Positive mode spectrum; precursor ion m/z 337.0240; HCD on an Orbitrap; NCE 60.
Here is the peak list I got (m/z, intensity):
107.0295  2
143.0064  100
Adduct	[M+H]+
Neutral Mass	336.0169
Candidate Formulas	C12H14ClFN2O2S2 (-0.6 ppm), C17H8ClF3O2 (+0.7 ppm), C9H12ClF3N2O4S (+2.6 ppm), C14H9ClF4O3 (-2.7 ppm); 65 CHNOPSFCl formulas within 5 ppm
Formula	C12H14ClFN2O2S2
Fragments	143.0064 C7H5ClF+
Smiles	CCS(=O)(=O)N1CCN=C1SCc1c(F)cccc1Cl
